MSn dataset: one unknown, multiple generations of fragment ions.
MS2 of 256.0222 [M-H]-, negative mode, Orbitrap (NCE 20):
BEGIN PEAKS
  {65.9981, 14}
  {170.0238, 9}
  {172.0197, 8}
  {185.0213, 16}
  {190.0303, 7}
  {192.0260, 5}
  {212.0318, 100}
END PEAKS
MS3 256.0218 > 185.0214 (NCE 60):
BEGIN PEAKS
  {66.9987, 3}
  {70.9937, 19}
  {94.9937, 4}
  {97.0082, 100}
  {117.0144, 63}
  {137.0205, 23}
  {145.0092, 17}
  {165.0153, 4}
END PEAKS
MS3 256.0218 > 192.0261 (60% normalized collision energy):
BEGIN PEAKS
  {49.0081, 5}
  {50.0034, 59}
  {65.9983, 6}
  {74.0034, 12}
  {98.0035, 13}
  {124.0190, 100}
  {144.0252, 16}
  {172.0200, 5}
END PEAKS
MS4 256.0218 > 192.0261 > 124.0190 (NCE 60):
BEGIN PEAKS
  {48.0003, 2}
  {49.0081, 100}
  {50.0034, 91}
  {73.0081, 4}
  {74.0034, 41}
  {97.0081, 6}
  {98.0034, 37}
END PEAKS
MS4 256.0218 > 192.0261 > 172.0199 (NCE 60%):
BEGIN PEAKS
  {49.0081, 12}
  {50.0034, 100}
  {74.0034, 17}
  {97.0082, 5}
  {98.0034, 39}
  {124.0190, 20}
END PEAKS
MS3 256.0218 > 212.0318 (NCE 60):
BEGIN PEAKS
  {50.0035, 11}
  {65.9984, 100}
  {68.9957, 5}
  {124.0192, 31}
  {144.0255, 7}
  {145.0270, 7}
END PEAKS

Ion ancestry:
C11H5F3NO3- -(CHFO2)-> C10H4F2NO- -(CH2F2O)-> C9H2N-
C11H5F3NO3- -(CHFO2)-> C10H4F2NO- -(FH)-> C10H3FNO-
C11H5F3NO3- -(CO2)-> C10H5F3NO-
Question: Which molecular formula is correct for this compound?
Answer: C11H6F3NO3
Question: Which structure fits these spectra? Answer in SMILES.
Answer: c1noc(-c2ccccc2C(F)(F)F)c1C(=O)O
